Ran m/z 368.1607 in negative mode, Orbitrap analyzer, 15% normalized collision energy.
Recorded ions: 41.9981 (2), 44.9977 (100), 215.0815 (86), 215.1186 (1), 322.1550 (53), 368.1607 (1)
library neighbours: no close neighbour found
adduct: [M+HCOO]-
neutral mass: 323.1634
formula: C19H21N3O2
fragments: 322.1550 C19H20N3O2-; 215.0815 C12H11N2O2-
rdbe: 11
groups: alcohol, urea, benzene ring, indole
smiles: Cc1ccccc1NC(=O)NCC(O)c1ccc2c(ccn2C)c1
